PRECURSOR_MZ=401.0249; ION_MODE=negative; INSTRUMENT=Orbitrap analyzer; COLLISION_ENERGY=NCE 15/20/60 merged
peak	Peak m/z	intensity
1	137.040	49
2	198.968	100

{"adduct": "[M+Cl]-", "candidate_formulas": "C12H9F2N8O2P (+0.2 ppm), C18H16F2O2S2 (-1.3 ppm), C14H17Cl2FN2O4 (+1.5 ppm), C11H13F6N2O3P (-3.5 ppm); 84 CHNOPSFCl formulas within 5 ppm", "formula": "C18H16F2O2S2", "smiles": "S(CCSCC(=O)c1ccc(F)cc1)CC(=O)c1ccc(F)cc1"}
